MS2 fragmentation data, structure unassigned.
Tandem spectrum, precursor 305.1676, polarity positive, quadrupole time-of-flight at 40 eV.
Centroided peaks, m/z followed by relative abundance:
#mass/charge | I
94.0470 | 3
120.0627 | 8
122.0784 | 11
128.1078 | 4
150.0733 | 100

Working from [M+H]+: M = 305.1676 - 1.0073 = 304.1603 Da.
Elemental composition C14H22F2N2O3 (+1.6 ppm, RDBE 4), picked from 25 formulas within 10 ppm.
Candidate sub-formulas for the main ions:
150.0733 C6H10F2NO+, loss of C8H13NO2
128.1078 C7H14NO+, loss of C7H9F2NO2
122.0784 C5H10F2N+, loss of C9H13NO3
120.0627 C5H8F2N+, loss of C9H15NO3
94.0470 C3H6F2N+, loss of C11H17NO3
Parts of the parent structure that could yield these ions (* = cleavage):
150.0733 *C1COCCN1CC(F)F
128.1078 *N1C2CCC1C(CO)C2
94.0470 *CN(*)CC(F)F
Which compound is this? {7-[4-(2,2-difluoroethyl)morpholine-3-carbonyl]-7-azabicyclo[2.2.1]heptan-2-yl}methanol, C14H22F2N2O3, SMILES O=C(C1COCCN1CC(F)F)N1C2CCC1C(CO)C2.
